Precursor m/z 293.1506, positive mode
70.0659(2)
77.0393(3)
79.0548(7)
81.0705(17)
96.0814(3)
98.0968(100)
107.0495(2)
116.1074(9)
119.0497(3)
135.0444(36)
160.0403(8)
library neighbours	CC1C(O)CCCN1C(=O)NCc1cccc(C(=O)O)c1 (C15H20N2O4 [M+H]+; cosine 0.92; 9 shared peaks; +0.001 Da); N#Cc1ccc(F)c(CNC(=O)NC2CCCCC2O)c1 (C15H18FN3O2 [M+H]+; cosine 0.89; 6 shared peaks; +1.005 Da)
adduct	[M+H]+
neutral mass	292.1423
candidate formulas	C8H17F5N6 (-0.6 ppm), C14H25ClO4 (-2.8 ppm), C15H20N2O4 (+3.5 ppm), C13H22F2N2OS (+4.2 ppm), C10H21ClN6O2 (+6.4 ppm); 24 CHNOPSFCl formulas within 10 ppm
formula	C15H20N2O4
fragments	160.0403 C9H6NO2+, 135.0444 C8H7O2+, 116.1074 C6H14NO+, 98.0968 C6H12N+, 81.0705 C6H9+
diagnostic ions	77.0393 = phenyl
smiles	CC1CC(O)CN(C(=O)NCc2cccc(C(=O)O)c2)C1
instrument	Bruker timsTOF Pro 2
collision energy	40 eV
ccs	164.1
